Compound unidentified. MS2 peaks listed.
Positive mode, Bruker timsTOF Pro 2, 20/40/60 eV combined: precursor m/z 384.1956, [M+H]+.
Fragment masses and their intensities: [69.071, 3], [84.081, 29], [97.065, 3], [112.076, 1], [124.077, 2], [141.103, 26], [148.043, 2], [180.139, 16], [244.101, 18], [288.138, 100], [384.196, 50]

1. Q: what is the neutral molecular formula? C18H29N3O4S
2. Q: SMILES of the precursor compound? CC(C)c1cc(CNS(=O)(=O)C2CCCN(C(=O)C3CCCC3)C2)on1
3. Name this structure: 1-cyclopentanecarbonyl-N-{[3-(propan-2-yl)-1,2-oxazol-5-yl]methyl}piperidine-3-sulfonamide
